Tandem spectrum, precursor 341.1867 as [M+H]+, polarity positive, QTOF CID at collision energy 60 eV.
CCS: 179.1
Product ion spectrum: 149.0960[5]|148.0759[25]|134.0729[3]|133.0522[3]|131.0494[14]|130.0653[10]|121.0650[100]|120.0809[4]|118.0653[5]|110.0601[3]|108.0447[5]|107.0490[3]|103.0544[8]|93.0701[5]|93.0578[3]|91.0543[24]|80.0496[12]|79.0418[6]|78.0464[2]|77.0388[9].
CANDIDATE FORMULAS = C20H24N2O3 (+2.1 ppm), C14H29ClN2O5 (+8.6 ppm), C18H23F3N2O (+9.3 ppm); 41 CHNOPSFCl formulas within 10 ppm
FORMULA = C20H24N2O3
FRAGMENTS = 148.0759 C9H10NO+; 121.0650 C8H9O+; 91.0543 C7H7+
SMILES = O1CCC(NC(=O)C(CC)c2ccc(OC)cc2)C1c1cccnc1
